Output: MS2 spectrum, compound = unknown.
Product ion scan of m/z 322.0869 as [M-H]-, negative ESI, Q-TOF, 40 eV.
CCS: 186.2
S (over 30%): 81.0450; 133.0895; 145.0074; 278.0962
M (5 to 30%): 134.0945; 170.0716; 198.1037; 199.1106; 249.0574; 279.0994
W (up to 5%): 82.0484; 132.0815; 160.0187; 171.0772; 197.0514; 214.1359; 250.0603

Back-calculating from [M-H]-, 322.0869 + 1.0073 yields a neutral mass of 323.0942 Da.
Mass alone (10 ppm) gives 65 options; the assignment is C14H17N3O4S, error +0.6 ppm, RDBE 8.
Formulas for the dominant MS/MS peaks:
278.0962 C13H16N3O2S-, loss of carbon dioxide (CO2)
145.0074 C4H5N2O2S-, loss of C10H11NO2
133.0895 C9H11N-, loss of C5H5N2O4S
132.0815 C9H10N-, loss of C5H6N2O4S
81.0450 C4H5N2-, loss of C10H11NO4S
Taken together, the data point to CCCc1ccc(NS(=O)(=O)c2ccn(C)n2)c(C(=O)O)c1 (C14H17N3O4S).
